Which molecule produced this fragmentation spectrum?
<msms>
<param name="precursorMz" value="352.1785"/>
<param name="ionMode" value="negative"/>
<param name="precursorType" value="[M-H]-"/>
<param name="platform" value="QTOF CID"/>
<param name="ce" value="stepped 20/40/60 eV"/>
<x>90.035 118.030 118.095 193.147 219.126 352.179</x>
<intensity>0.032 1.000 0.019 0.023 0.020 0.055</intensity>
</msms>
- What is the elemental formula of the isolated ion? C19H22N5O2-
- What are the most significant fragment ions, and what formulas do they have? 118.030 C7H4NO-, 90.035 C6H4N-
- Any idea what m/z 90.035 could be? C6H4N-
- Neutral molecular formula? C19H23N5O2
- What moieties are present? amide; nitrile; benzene ring; piperidine
- Top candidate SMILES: CC(C)c1nc(C2CCCCN2C(=O)COc2ccccc2C#N)n[nH]1
